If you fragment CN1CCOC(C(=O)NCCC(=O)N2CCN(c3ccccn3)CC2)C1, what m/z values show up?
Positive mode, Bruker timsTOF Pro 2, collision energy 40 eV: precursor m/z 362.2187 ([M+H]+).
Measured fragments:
strong (>30%): 100.0761 [C5H10NO+]
medium (5-30%): 121.0766 [C7H9N2+] 145.0974 [C6H13N2O2+] 147.0933 [C9H11N2+] 164.1187 [C9H14N3+] 199.1084 [C9H15N2O3+] 218.1300 [C12H16N3O+]
weak (<5%): 86.0608 [C4H8NO+] 157.0962 [C7H13N2O2+]
Collision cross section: 184.3
